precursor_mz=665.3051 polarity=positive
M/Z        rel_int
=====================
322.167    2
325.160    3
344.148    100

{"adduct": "[2M+Na]+", "neutral_mass": "321.1576", "formula": "C17H23NO5", "rdbe": "7", "instrument": "Bruker timsTOF Pro 2", "collision_energy": "20/40/60 eV combined", "ccs": "237.8"}
